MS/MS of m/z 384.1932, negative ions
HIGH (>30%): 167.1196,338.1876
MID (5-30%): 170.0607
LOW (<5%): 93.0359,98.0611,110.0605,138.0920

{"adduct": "[M+HCOO]-", "candidate_formulas": "C12H27ClFN7O (+0.1 ppm), C20H25N3O2 (+0.9 ppm), C15H26ClN7 (+3.5 ppm); 29 CHNOPSFCl formulas within 10 ppm", "formula": "C20H25N3O2", "fragments": "338.1876 C20H24N3O2-, 170.0607 C11H8NO-, 167.1196 C9H15N2O-", "neutral_losses": "CH2O2 (formic acid from the adduct) to 338.1876", "rdbe": "10", "groups": "amide; benzene ring; indole; piperidine", "smiles": "O=C(NC1CC1)C1CCCN(C(=O)Cn2cc(C)c3ccccc32)C1", "instrument": "Bruker timsTOF Pro 2", "collision_energy": "stepped 20/40/60 eV", "ccs": "193.9"}
